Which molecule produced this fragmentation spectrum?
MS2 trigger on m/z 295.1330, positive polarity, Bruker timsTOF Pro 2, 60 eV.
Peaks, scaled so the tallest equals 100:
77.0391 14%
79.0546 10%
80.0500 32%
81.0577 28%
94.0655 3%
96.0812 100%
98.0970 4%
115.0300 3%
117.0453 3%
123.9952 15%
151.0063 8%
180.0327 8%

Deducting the [M+H]+ adduct from the precursor gives 295.1330 - 1.0073 = 294.1257 Da.
Of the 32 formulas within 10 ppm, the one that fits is C14H19ClN4O (+3.3 ppm, RDBE 7).
Breaking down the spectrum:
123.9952 C6H3ClN+, loss of C8H17N3O
96.0812 C6H10N+, loss of C8H10ClN3O
81.0577 C5H7N+, loss of C9H13ClN3O
80.0500 C5H6N+, loss of C9H14ClN3O
77.0391 C6H5+, loss of C8H15ClN4O
Substructure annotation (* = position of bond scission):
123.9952 *c1cc(Cl)c(*)nc1C
96.0812 *CC1(C*)CCCN1
What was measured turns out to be c1(NCC2(COC)CCCN2)nc(C)c(C#N)cc1Cl, i.e. C14H19ClN4O.
